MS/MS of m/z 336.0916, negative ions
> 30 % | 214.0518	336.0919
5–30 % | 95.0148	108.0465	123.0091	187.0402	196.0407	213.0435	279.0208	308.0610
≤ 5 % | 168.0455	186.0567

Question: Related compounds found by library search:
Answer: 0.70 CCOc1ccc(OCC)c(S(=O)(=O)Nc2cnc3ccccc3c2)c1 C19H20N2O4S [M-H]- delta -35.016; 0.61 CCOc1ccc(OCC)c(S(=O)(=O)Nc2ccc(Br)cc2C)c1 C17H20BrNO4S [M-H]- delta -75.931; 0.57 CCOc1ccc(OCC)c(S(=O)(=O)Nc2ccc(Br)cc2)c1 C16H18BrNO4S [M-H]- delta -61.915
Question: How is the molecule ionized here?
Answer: [M-H]-
Question: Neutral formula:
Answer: C16H19NO5S
Question: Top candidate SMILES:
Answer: CCOc1ccc(OCC)c(S(=O)(=O)Nc2cccc(O)c2)c1
Question: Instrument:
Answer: Bruker timsTOF Pro 2
Question: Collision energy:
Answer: 20/40/60 eV combined
Question: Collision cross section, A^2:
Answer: 176.5
